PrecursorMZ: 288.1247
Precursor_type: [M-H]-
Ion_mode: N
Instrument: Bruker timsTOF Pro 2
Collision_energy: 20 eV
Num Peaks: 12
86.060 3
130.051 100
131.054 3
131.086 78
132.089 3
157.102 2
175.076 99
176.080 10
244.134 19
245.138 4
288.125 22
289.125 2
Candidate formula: C16H19NO4. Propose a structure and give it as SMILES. O=C(O)C1COCCN1C(=O)C1CCCc2ccccc21.
